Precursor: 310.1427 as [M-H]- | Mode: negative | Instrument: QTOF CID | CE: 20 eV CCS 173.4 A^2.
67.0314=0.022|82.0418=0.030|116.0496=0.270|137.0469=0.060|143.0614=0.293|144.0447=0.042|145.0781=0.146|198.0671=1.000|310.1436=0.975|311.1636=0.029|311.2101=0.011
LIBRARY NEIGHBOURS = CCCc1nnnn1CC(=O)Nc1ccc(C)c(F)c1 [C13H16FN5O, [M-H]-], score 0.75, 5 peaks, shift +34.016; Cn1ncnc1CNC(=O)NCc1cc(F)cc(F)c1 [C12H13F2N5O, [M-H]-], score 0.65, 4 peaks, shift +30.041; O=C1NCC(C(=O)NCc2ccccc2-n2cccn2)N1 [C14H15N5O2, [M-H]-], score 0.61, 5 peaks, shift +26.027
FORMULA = C15H17N7O
GROUPS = urea, benzene ring, pyrazole
SMILES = Cn1ncnc1CNC(=O)NCc1ccccc1-n1cccn1
